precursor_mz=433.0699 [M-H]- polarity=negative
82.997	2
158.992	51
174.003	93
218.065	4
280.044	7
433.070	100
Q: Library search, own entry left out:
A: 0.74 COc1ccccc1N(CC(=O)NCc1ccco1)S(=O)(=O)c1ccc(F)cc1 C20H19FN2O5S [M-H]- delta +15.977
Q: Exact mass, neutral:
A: 434.0770
Q: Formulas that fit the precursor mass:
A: C20H19FN2O4S2 (+0.3 ppm), C13H16F5N4O5P (-1.5 ppm), C14H20FN6O3PS2 (+2.7 ppm), C11H17ClF6N4O5 (-4.6 ppm), C17H18Cl2F6N2 (+4.7 ppm); 333 CHNOPSFCl formulas within 10 ppm
Q: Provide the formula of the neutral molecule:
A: C20H19FN2O4S2
Q: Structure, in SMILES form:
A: COc1ccccc1N(CC(=O)NCc1cccs1)S(=O)(=O)c1ccc(F)cc1
Q: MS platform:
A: Bruker timsTOF Pro 2
Q: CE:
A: 20 eV
Q: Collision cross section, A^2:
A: 195.1
